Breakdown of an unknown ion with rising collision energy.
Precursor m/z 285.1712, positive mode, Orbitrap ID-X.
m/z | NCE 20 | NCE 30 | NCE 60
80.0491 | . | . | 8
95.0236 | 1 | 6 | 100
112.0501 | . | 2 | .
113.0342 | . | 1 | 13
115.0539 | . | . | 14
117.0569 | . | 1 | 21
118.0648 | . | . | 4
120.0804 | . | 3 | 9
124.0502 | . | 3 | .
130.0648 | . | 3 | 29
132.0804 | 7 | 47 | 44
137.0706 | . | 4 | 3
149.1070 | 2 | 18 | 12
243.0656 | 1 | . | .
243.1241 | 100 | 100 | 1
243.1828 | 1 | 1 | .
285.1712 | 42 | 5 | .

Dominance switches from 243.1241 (C13H15N4O+) to 95.0236 (C4H3N2O+) across the collision energy range.
{"adduct": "[M+H]+", "fragments": "243.1241 C13H15N4O+, 149.1070 C9H13N2+, 132.0804 C9H10N+, 130.0648 C9H8N+, 117.0569 C8H7N+, 115.0539 C9H7+, 95.0236 C4H3N2O+", "formula": "C16H20N4O", "smiles": "CC(C)n1nccc1C(=O)N1CCCC1c1cccnc1"}
